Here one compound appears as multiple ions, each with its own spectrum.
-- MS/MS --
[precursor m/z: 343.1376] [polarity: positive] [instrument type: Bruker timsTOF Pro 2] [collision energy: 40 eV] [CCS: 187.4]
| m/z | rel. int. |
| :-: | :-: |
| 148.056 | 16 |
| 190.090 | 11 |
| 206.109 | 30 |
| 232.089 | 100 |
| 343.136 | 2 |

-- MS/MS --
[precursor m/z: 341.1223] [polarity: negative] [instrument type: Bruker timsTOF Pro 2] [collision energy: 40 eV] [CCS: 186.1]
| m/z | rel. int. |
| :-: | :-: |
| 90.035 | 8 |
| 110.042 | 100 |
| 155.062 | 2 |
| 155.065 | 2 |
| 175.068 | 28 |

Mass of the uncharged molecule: 342.1303 from 343.1376 as [M+H]+; 342.1296 from 341.1223 as [M-H]-.
Formula: C18H16F2N4O
Fragments: from the [M-H]- precursor, 175.068 C10H8FN2-, 110.042 C6H5FN-, 90.035 C6H4N-
Smiles: Cc1nccn1-c1ccc(CNC(=O)Nc2ccccc2F)cc1F
